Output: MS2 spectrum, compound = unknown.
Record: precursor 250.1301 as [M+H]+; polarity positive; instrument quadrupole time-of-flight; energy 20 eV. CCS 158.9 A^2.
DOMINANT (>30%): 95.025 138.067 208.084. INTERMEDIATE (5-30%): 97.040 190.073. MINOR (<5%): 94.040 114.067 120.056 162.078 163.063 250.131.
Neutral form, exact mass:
249.1226
Major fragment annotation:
208.084 C8H10N5O2+; 138.067 C6H8N3O+; 95.025 C4H3N2O+
Identify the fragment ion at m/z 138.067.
C6H8N3O+
Determine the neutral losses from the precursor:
C3H6 (propene) to 208.084
From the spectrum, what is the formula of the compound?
C11H15N5O2
DBE:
7
Which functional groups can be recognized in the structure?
amide; pyrazole
Which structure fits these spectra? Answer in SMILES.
C(C)(NC(=O)c1ccnn1C(C)C)c1ncon1
